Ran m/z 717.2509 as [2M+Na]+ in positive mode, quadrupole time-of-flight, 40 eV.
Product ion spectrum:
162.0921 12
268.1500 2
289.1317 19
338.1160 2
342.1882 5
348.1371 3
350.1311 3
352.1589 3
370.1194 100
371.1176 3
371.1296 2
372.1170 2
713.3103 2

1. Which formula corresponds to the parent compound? C17H21N3O3S
2. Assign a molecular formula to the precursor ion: C34H42N6NaO6S2+
3. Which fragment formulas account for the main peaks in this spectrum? 370.1194 C17H21N3NaO3S+; 289.1317 C17H18N2NaO+; 162.0921 C10H12NO+
4. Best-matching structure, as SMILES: Cc1cc(C(=O)Nc2ccc(CS(N)(=O)=O)cc2)c(C)n1C1CC1
